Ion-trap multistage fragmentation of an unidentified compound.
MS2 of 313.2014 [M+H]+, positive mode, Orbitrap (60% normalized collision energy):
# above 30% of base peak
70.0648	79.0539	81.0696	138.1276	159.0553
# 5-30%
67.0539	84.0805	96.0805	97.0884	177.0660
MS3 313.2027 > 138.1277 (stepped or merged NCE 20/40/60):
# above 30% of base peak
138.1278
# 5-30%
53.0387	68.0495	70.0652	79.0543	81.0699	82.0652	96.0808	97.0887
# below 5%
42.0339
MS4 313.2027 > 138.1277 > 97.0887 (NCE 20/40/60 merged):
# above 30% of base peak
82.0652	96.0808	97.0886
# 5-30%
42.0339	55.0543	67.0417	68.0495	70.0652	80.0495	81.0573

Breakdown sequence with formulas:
C18H25N4O+ -(C9H9N3O)-> C9H16N+ -(C3H5)-> C6H11N+
Formula: C18H24N4O
Class: Indazoles
Name: granisetron
Smiles: CN1C2CCCC1CC(NC(=O)c1nn(C)c3ccccc13)C2
